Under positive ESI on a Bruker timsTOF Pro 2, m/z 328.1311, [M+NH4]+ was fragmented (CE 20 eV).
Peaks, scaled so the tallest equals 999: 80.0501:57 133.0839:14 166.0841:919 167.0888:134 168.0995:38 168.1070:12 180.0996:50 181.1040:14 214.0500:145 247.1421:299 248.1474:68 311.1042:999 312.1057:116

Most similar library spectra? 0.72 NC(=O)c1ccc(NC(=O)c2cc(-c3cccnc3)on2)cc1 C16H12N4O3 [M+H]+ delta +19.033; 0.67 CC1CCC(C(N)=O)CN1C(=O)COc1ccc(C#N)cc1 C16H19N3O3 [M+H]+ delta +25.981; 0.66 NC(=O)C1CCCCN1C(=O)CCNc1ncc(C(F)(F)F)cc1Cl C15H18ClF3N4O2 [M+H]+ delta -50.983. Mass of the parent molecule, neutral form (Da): 310.0963. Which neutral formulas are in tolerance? C8H19N6O3PS (-1.4 ppm), C10H11F5N6 (+2.4 ppm), C12H17F3N2O2S (+3.2 ppm); 55 CHNOPSFCl formulas within 10 ppm. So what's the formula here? C12H17F3N2O2S. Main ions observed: 311.1042 C12H18F3N2O2S+, 168.0995 C7H13F3N+, 166.0841 C7H11F3N+. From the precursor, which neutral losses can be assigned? H3N (ammonia from the adduct) to 311.1042. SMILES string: N#CC1(CS(=O)(=O)N2CCCC(CC(F)(F)F)C2)CC1.
